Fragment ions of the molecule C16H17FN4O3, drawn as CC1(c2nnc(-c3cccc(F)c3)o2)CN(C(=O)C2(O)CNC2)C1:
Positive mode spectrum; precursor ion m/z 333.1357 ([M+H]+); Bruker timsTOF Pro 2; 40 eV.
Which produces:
[72.045,5] [C3H6NO+]
[122.041,7]
[123.025,5]
[162.073,15]
[177.084,18] [C10H10FN2+]
[205.078,100] [C11H10FN2O+]
[261.067,2] [C13H10FN2O3+]
Ion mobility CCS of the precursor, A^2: 184.5
